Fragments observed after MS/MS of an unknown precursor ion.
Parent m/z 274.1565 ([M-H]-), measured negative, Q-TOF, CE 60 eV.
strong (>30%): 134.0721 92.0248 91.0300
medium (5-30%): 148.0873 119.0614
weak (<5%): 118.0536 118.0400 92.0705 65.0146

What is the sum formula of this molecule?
C15H21N3O2
Putative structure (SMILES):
O=C(O)CCC1CCCN(c2ccnc(C3CC3)n2)C1
Name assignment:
3-[1-(2-cyclopropylpyrimidin-4-yl)piperidin-3-yl]propanoic acid
